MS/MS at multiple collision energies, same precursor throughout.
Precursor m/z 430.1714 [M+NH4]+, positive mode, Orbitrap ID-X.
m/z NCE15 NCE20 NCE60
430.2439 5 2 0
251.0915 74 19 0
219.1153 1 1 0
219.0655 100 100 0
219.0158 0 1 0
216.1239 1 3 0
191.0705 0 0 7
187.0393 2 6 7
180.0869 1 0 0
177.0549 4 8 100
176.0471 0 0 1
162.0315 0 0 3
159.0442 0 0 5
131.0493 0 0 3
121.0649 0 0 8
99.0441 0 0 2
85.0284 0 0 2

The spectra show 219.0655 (C12H11O4+) as the strongest signal at low energy, with 177.0549 (C10H9O3+) taking its place at high energy.
1. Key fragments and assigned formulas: 251.0915 C13H15O5+; 219.0655 C12H11O4+; 177.0549 C10H9O3+
2. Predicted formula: C19H24O10
3. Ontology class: Organooxygen compounds / Carbohydrates and carbohydrate conjugates
4. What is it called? Cnidioside B methyl ester
5. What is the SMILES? c1cc2cc(CCC(=O)OC)c(OC3OC(CO)C(O)C(O)C3O)c(OC)c2o1
